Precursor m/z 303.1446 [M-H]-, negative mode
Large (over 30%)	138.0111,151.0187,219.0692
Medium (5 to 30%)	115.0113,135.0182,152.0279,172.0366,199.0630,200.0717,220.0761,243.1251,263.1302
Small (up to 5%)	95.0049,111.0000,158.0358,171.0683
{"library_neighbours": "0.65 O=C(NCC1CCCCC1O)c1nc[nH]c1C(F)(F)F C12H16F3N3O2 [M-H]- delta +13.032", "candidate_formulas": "C13H19F3N4O (+2.6 ppm), C12H24ClF3N2O (-3.4 ppm), C10H20N6O5 (+7.8 ppm), C10H23F3N4OS (-8.5 ppm); 23 CHNOPSFCl formulas within 10 ppm", "formula": "C13H19F3N4O", "fragments": "263.1302 C13H16FN4O-; 220.0761 C10H9FN4O-; 219.0692 C10H8FN4O-; 152.0279 C6H3FN3O-; 138.0111 C5HFN3O-", "smiles": "CCCN1CCCC1CNC(=O)c1nc[nH]c1C(F)(F)F", "instrument": "Bruker timsTOF Pro 2", "collision_energy": "40 eV", "ccs": "176.7"}
